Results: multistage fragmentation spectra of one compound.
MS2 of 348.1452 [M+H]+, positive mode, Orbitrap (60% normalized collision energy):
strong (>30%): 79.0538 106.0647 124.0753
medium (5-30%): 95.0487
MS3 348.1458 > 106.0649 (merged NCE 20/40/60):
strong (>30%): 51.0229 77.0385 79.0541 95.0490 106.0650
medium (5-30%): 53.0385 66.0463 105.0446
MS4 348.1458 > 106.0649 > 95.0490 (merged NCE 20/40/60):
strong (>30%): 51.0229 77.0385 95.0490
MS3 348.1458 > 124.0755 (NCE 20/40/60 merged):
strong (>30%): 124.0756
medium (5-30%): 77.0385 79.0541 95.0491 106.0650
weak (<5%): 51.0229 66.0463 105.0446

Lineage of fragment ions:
C19H18N5O2+ -(C12H10N4O2)-> C7H8N+
Q: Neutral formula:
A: C19H17N5O2
Q: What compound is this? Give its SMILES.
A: Cc1cnc(-c2nc(-c3cccc(-n4c(C)c[nH]c4=O)c3)no2)c(C)c1
